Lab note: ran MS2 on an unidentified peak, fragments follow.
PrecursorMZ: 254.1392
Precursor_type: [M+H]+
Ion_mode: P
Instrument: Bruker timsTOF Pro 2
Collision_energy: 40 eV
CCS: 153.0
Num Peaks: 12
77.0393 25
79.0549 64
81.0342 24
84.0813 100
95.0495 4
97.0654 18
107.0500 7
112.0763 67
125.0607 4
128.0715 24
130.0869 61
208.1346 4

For [M+H]+ the neutral molecule weighs 254.1392 - 1.0073 = 253.1319.
Got 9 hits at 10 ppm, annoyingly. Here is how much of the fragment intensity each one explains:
C13H19NO4 +2.0 ppm, 100%
C14H15N5 -3.2 ppm, 47%
C7H20N5O3P +6.1 ppm, 68%
C14H20FNS +7.4 ppm, 47%
C11H16FN5O -7.8 ppm, 77%
Checked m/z 128.0715 again - fits C6H10NO2+ under C13H19NO4, nothing fits under C11H16FN5O.
Record: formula C13H19NO4; mass accuracy +2.0 ppm; RDBE 5; chosen by fragment support.
Diagnostic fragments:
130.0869 C6H12NO2+, loss of C7H8O2
128.0715 C6H10NO2+, loss of C7H10O2
112.0763 C6H10NO+, loss of C7H10O3
84.0813 C5H10N+, loss of C8H10O4; tetrahydropyridinium (piperidine type)
81.0342 C5H5O+, loss of C8H15NO3
79.0549 C6H7+, loss of C7H13NO4
77.0393 C6H5+, loss of C7H15NO4
Proposed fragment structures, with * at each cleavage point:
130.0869 *N1CCCC(C(=O)O)C1
128.0715 *N1CCCC(C(=O)O)C1
84.0813 *C1CCCN(*)C1
81.0342 *CC1CCC(*)O1
Pretty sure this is 1-{7-oxabicyclo[2.2.1]heptane-2-carbonyl}piperidine-3-carboxylic acid, C13H19NO4, SMILES O=C(O)C1CCCN(C(=O)C2CC3CCC2O3)C1.
